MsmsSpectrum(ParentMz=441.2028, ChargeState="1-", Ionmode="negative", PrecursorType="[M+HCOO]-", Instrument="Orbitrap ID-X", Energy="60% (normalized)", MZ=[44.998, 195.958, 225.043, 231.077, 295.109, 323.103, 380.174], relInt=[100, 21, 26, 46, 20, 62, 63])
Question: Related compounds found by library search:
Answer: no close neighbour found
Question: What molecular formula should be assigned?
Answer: C23H28N2O4
Question: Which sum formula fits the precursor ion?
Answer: C24H29N2O6-
Question: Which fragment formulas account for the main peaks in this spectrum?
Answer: 380.174 C22H24N2O4-, 323.103 C18H15N2O4-, 295.109 C17H15N2O3-, 231.077 C12H11N2O3-
Question: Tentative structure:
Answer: CCCCOc1ccc(C(=O)Nc2ccc(OC)c(N3CCCCC3=O)c2)cc1
